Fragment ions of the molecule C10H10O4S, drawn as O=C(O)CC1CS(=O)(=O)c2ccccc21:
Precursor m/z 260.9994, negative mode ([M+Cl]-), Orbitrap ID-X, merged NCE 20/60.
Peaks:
- TALL, over 30%: 225.0220 [C10H9O4S-], 161.0603 [C10H9O2-], 119.0499 [C8H7O-]
- MEDIUM, 5 to 30%: 117.0708 [C9H9-], 63.9619 [O2S-]
- SHORT, up to 5%: 41.0030 [C2HO-]
